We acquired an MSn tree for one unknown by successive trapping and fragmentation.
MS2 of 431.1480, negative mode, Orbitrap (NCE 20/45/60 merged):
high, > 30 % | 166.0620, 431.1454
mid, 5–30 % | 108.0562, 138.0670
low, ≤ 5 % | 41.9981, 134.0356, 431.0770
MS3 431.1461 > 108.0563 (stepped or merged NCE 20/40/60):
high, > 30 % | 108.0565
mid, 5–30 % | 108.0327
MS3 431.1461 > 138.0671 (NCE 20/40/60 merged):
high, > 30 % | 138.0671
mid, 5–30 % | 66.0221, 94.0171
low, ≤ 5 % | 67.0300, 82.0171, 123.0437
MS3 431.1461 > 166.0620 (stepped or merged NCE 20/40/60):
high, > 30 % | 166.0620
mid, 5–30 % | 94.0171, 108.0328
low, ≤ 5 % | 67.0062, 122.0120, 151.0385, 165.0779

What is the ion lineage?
C22H19N6O4- -(C17H13N3O4)-> C5H6N3-
C22H19N6O4- -(C16H11N3O3)-> C6H8N3O-
C22H19N6O4- -(C15H11N3O2)-> C7H8N3O2-
ADDUCT	[M-H]-
FORMULA	C22H20N6O4
SMILES	O(c1cnc(C(=O)N(C)C)nc1)c1cc(C(=O)Nc2cnc(C)cn2)cc2oc(C)cc12
